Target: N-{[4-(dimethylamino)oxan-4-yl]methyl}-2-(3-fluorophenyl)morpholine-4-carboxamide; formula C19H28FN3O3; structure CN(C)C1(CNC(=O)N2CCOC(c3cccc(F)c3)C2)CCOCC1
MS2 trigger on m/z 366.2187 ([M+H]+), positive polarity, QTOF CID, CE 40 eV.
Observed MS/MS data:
abundant, >30%: 97.0656 182.0987 208.0779
less abundant, 5-30%: 72.0456 164.0882 180.0829 190.0673 291.1519 321.1611
low abundance, <5%: 70.0297 96.0815 138.0726 139.0561 147.0615 162.0726 225.1044
